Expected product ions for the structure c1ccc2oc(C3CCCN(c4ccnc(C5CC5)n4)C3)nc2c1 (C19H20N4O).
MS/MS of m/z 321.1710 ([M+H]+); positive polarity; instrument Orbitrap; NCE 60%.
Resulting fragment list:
mz,intensity,formula
94.0648,6,
119.0601,5,C7H7N2+
120.0441,4,C7H6NO+
132.0441,6,C8H6NO+
136.0867,7,C7H10N3+
146.0597,5,C9H8NO+
148.0866,10,C8H10N3+
158.0597,5,C10H8NO+
158.0962,6,C11H12N+
160.0753,5,C10H10NO+
162.1024,7,C9H12N3+
171.0677,7,C11H9NO+
172.0755,17,C11H10NO+
186.0911,100,C12H12NO+
202.1337,19,C12H16N3+
321.1710,13,C19H21N4O+
